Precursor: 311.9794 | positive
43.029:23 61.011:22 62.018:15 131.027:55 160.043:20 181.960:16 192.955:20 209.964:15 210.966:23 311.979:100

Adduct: [M+H]+
Formula: C11H10BrN3OS
Fragments: 181.960 C7H5BrN+; 131.027 C4H7N2OS+; 62.018 C2H6S+; 61.011 C2H5S+; 43.029 CH3N2+
Smiles: CC1SC(NN=Cc2cccc(Br)c2)=NC1=O
Instrument: Orbitrap ID-X, MSn scans merged into one pseudo-MS2
Collision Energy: NCE 20/30/40/60 merged
